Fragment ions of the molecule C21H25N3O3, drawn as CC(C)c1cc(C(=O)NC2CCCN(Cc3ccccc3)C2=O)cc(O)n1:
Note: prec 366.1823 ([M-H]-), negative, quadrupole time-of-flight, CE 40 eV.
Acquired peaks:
-----
- (91.0547,63)
- (93.0368,2)
- (108.0805,94)
- (124.1153,4)
- (136.0781,100)
- (138.0446,41)
- (161.0705,52)
- (180.0669,58)
- (202.1757,3)
-----
